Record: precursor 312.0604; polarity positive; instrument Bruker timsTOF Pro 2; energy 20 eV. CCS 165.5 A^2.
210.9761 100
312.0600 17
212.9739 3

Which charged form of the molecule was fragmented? [M+H]+
Theoretical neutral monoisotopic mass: 311.0521
Which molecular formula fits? C14H18BrNO2
Fragment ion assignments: 210.9761 C9H8BrO+
For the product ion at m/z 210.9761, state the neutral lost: C5H11NO
Sum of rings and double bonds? 6
Detected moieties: alcohol, secondary amine, benzene ring, aryl bromide
What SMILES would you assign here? OC1CCCC1NCc1cc(Br)cc2c1OCC2
